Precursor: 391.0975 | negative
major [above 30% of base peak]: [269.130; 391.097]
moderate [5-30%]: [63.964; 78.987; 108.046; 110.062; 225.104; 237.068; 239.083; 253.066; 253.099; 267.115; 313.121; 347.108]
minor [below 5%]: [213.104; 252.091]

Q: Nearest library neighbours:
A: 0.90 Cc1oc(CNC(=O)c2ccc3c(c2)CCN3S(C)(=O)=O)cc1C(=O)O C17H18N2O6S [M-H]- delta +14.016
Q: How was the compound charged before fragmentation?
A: [M-H]-
Q: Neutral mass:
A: 392.1042
Q: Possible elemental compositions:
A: C18H20N2O6S (+1.5 ppm), C18H20F4O3S (-5.5 ppm), C18H23ClF2O3S (+5.9 ppm), C11H25N2O9PS (+7.5 ppm), C22H20N2OS2 (+7.8 ppm); 178 CHNOPSFCl formulas within 10 ppm
Q: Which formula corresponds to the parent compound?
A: C18H20N2O6S
Q: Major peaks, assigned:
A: 313.121 C17H17N2O4-, 269.130 C16H17N2O2-, 267.115 C16H15N2O2-, 253.099 C15H13N2O2-, 78.987 CH3O2S-
Q: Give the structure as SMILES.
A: Cc1oc(CNC(=O)c2ccc3c(c2)CC(C)N3S(C)(=O)=O)cc1C(=O)O
Q: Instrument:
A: Bruker timsTOF Pro 2
Q: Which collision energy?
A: stepped 20/40/60 eV
Q: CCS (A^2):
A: 182.3
